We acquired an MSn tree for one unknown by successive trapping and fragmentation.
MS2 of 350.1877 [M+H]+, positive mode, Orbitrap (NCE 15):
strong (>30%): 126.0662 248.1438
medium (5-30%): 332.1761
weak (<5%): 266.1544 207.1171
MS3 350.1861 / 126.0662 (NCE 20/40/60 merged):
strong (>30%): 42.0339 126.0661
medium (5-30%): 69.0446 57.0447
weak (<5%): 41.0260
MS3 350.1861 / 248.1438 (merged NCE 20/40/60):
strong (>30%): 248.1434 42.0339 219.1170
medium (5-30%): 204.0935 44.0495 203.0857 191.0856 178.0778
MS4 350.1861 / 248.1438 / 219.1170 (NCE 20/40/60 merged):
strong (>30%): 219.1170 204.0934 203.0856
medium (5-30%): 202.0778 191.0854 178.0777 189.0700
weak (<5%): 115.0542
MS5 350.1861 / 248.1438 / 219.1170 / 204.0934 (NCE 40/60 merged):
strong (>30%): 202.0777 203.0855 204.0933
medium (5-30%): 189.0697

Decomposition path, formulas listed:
C21H24N3O2+, minus C16H16O gives C5H8N3O+
C21H24N3O2+, minus C3H6N2O2 gives C18H18N+, minus CH3N gives C17H15+, minus CH3 gives C16H12+
Question: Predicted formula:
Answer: C21H23N3O2
Question: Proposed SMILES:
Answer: Cc1noc(CN2CCC(O)(c3ccc(-c4ccccc4)cc3)CC2)n1
